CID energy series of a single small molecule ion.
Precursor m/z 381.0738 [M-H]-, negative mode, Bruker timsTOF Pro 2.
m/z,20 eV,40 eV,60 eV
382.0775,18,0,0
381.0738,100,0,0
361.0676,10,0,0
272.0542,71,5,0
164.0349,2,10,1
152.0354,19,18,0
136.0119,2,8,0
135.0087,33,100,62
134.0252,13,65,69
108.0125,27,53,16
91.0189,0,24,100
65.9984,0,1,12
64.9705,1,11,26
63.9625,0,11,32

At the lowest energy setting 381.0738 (C14H16F3N2O5S-) is the base peak; at the highest, 91.0189 (C6H3O-) is.
FRAGMENTS: 361.0676 C14H15F2N2O5S-, 272.0542 C12H9F3NO3-, 164.0349 C6H8F2NS-, 152.0354 C7H6NO3-, 135.0087 C7H3O3-, 134.0252 C7H4NO2-, 108.0125 C2H6NO2S-, 91.0189 C6H3O-
FORMULA: C14H17F3N2O5S
SMILES: Oc1cccc(O)c1C(=O)N1CC(C(F)(F)F)C(S(=O)(=O)N(C)C)C1
NAME: rac-(3R,4R)-1-(2,6-dihydroxybenzoyl)-N,N-dimethyl-4-(trifluoromethyl)pyrrolidine-3-sulfonamide
